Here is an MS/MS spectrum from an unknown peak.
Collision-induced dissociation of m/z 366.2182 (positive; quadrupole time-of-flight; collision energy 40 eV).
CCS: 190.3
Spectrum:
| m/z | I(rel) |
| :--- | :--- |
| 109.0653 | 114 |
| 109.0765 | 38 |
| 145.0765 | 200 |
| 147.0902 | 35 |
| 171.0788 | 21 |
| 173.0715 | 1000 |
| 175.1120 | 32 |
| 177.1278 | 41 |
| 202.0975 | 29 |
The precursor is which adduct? [M+H]+. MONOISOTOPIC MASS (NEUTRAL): 365.2103. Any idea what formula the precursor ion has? C22H28N3O2+. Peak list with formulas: 177.1278 C12H17O+, 175.1120 C12H15O+, 173.0715 C10H9N2O+, 147.0902 C9H11N2+, 145.0765 C9H9N2+, 109.0653 C7H9O+. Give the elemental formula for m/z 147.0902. C9H11N2+. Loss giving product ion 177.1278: C10H11N3O. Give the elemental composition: C22H27N3O2. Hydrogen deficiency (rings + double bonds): 11. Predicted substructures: tertiary amine; pyridine; furan; pyrimidine. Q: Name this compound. 2-{[2-(5-ethylfuran-2-yl)azepan-1-yl]methyl}-8-methyl-4H-pyrido[1,2-a]pyrimidin-4-one. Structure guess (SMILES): CCc1ccc(C2CCCCCN2Cc2cc(=O)n3ccc(C)cc3n2)o1.
